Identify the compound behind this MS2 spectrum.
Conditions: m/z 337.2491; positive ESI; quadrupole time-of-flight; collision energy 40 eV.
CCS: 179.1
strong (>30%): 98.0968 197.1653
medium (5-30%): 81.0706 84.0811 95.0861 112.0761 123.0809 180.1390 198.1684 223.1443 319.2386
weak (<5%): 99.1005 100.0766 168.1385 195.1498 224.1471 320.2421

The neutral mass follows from [M+H]+ as 337.2491 - 1.0073 = 336.2418 Da.
The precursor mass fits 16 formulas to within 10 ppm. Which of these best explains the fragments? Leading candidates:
C19H32N2O3 +1.6 ppm, 94%
C13H33N6O2P +4.6 ppm, 84%
C15H28N8O +9.6 ppm, 89%
C19H32N2O3 accounts for the largest share of fragment intensity and is selected (+1.6 ppm, RDBE 5).
Product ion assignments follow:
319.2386 C19H31N2O2+, loss of water (H2O)
223.1443 C12H19N2O2+, loss of C7H14O
197.1653 C11H21N2O+, loss of C8H12O2
180.1390 C11H18NO+, loss of C8H15NO2
123.0809 C8H11O+, loss of C11H22N2O2
112.0761 C6H10NO+, loss of C13H23NO2
98.0968 C6H12N+, loss of C13H21NO3
95.0861 C7H11+, loss of C12H22N2O3
84.0811 C5H10N+, loss of C14H23NO3; tetrahydropyridinium (piperidine type)
Structural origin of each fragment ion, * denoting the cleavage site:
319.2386 *C1CCCCC1CC(=O)N1CCC(CN2CCCCC2=O)CC1
223.1443 *C(=O)N1CCC(CN2CCCCC2=O)CC1
197.1653 *N1CCC(CN2CCCCC2=O)CC1
180.1390 *CCC(CC*)CN1CCCCC1=O
Answer: C19H32N2O3, O=C(CC1CCCCC1O)N1CCC(CN2CCCCC2=O)CC1
Similar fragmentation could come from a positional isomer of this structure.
